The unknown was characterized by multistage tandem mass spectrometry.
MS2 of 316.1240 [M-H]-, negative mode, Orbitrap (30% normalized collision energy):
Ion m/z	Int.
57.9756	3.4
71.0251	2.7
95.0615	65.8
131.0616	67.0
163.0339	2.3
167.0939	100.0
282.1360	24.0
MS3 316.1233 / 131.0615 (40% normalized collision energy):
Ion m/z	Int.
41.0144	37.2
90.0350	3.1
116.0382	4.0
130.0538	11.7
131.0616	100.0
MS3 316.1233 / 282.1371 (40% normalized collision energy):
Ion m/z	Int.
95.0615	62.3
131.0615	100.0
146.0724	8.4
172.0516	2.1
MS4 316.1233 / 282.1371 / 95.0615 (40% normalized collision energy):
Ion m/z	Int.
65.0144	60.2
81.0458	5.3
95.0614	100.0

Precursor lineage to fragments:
C15H18N5OS-, minus H2S gives C15H16N5O-, minus C10H9N3O gives C5H7N2-
What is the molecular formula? C15H19N5OS. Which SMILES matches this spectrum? Cc1cccc(NC(=S)NNC(=O)Cn2nc(C)cc2C)c1. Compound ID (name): 2-[(3,5-dimethyl-1H-pyrazol-1-yl)acetyl]-N-(3-methylphenyl)hydrazinecarbothioamide.
